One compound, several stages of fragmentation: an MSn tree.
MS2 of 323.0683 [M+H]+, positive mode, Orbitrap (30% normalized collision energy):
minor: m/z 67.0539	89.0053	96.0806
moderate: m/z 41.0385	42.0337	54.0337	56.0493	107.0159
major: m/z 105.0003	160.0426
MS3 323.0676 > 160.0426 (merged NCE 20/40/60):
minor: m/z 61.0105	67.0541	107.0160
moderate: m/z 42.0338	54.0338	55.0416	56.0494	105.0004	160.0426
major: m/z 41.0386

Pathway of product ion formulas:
C12H14F3N2O3S+ -(C6H4F3NO)-> C6H10NO2S+
- what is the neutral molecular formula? C12H13F3N2O3S
- Structure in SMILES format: O=S(=O)(C1CC1)N1CC(Oc2ccnc(C(F)(F)F)c2)C1
